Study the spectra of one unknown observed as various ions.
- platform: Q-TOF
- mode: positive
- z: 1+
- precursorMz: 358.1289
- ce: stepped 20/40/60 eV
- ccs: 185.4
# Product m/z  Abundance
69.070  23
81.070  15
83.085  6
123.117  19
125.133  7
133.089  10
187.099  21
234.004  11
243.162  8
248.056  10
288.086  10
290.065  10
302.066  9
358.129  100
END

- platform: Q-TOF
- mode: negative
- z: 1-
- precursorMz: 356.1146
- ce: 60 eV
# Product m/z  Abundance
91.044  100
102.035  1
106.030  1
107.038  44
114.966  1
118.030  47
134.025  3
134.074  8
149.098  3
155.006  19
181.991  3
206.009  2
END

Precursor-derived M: 357.1216 from 358.1289 as [M+H]+; 357.1219 from 356.1146 as [M-H]-.
Q: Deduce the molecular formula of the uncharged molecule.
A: C17H21F2NO3S
Q: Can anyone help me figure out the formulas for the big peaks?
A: from the [M-H]- precursor, 181.991 C7H4NO3S-, 134.074 C9H10O-, 118.030 C7H4NO-
Q: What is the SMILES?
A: CC(C)=CC1C(C(=O)Nc2ccc(S(=O)(=O)C(F)F)cc2)C1(C)C
Q: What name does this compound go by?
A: N-(4-difluoromethanesulfonylphenyl)-2,2-dimethyl-3-(2-methylprop-1-en-1-yl)cyclopropane-1-carboxamide
